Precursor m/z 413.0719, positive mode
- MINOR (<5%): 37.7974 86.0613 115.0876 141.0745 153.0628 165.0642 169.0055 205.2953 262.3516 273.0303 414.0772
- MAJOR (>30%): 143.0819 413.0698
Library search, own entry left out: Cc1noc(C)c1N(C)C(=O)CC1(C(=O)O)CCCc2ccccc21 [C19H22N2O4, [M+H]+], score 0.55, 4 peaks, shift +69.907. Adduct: [M+Na]+. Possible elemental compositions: C14H14ClF3N6O2 (+2.0 ppm), C16H14F4N2O5 (-3.1 ppm), C12H19ClN8OS2 (+3.9 ppm), C28H10N2O (+8.6 ppm); 196 CHNOPSFCl formulas within 10 ppm. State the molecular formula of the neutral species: C14H14ClF3N6O2. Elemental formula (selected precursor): C14H14ClF3N6NaO2+. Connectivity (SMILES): NC(=O)C1CC(O)CN1Cc1nnnn1-c1ccc(Cl)cc1C(F)(F)F. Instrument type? Bruker timsTOF Pro 2. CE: 20 eV. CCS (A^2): 188.1.
